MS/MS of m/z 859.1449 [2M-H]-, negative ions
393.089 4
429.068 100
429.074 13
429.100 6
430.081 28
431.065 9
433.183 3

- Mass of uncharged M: 430.0754
- State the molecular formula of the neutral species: C21H19ClN2O4S
- Which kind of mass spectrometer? Bruker timsTOF Pro 2
- CE: 40 eV
- CCS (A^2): 274.1
